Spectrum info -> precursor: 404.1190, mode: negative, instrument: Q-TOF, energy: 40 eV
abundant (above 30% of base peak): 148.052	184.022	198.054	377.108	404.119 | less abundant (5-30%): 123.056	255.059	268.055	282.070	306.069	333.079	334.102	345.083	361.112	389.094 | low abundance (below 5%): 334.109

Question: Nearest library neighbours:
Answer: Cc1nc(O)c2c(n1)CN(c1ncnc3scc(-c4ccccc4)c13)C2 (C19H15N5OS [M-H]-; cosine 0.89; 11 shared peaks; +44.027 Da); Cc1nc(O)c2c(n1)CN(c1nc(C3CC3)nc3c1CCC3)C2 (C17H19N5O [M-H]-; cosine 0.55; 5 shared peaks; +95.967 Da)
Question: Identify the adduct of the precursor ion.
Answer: [M-H]-
Question: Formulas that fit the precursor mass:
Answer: C21H19N5O2S (+0.8 ppm), C23H20ClN3O2 (+4.6 ppm), C15H21F2N5O4S (-4.8 ppm), C15H23F4NO5S (+7.3 ppm), C12H22F3N5O5S (-7.6 ppm); 152 CHNOPSFCl formulas within 10 ppm
Question: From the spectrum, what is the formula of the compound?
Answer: C21H19N5O2S
Question: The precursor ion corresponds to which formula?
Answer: C21H18N5O2S-
Question: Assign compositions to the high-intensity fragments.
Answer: 377.108 C20H17N4O2S-; 148.052 C7H6N3O-; 123.056 C6H7N2O-
Question: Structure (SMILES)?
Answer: COCc1nc(N2Cc3nc(C)nc(O)c3C2)c2c(-c3ccccc3)csc2n1
